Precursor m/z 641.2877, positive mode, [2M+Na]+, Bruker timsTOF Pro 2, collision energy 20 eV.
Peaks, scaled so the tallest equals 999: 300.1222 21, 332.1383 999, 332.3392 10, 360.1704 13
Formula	C15H20FN3O3
